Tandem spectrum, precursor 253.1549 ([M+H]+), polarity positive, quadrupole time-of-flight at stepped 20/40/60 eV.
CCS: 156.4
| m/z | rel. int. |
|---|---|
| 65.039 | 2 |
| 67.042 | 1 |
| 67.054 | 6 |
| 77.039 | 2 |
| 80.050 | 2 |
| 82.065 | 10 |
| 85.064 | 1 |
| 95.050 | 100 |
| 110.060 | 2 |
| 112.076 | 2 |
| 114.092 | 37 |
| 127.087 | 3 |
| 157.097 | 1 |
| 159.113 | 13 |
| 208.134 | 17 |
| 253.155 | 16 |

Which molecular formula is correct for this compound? C13H20N2O3. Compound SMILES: COCC1(C(N)=O)CCCN1Cc1occc1C. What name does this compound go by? 2-(methoxymethyl)-1-[(3-methylfuran-2-yl)methyl]pyrrolidine-2-carboxamide.
